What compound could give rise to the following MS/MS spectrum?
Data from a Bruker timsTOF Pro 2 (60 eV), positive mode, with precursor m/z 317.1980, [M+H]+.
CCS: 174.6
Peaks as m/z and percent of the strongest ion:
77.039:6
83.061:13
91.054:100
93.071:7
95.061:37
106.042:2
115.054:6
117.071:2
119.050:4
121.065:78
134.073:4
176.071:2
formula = C17H24N4O2
smiles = COc1ccccc1CC(C)N(C)C(=O)NCc1cnn(C)c1
